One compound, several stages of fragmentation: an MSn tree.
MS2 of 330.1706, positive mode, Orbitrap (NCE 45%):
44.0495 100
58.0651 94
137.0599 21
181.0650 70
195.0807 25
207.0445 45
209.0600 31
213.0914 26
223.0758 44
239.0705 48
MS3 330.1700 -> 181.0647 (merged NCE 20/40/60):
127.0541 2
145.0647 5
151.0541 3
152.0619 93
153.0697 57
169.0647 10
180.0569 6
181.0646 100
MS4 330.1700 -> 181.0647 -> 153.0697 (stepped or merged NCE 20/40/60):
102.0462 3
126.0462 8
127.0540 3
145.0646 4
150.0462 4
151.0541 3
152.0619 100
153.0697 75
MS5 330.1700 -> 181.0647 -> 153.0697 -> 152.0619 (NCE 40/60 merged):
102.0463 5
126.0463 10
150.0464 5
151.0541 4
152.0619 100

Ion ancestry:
C19H24NO4+ -(C6H15NO3)-> C13H9O+ -(CO)-> C12H9+ -(H)-> C12H8+
adduct	[M+H]+
formula	C19H23NO4
class	Morphinans
smiles	COC1=CC2C3Cc4ccc(OC)c(O)c4C2(CCN3C)CC1=O
name	Sinomenine
main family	Menispermaceae
